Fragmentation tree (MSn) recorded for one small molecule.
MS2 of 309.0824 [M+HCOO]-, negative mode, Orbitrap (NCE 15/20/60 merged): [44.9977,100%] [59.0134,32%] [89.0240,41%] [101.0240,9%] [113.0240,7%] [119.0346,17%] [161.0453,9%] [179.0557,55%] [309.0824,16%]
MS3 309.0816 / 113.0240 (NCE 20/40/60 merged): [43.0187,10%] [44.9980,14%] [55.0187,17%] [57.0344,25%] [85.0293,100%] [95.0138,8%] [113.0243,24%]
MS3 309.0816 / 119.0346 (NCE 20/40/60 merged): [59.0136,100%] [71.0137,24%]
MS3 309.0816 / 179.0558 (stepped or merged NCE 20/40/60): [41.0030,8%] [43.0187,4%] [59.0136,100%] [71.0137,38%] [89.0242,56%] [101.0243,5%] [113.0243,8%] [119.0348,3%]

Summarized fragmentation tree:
C11H17O10-, minus C6H12O7 gives C5H5O3-
C11H17O10-, minus C7H10O6 gives C4H7O4-
C11H17O10-, minus C5H6O4 gives C6H11O6-
Give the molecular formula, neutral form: C10H16O8
Which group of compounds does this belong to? Carbohydrates and carbohydrate conjugates
Output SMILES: O=C1CC(OC2OC(CO)C(O)C(O)C2O)CO1
Record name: Kinsenoside
Most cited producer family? Orchidaceae
